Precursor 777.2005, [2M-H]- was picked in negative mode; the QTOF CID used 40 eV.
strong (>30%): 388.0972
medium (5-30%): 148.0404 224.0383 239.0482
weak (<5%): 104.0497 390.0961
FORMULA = C18H19N3O5S
FRAGMENTS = 388.0972 C18H18N3O5S-, 224.0383 C10H10NO3S-, 148.0404 C8H6NO2-
GROUPS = carboxylic acid; lactam; sulfonamide; benzene ring; pyridine
SMILES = N1(c2ccc(S(=O)(=O)NC(Cc3ccncc3)C(=O)O)cc2)CCCC1=O
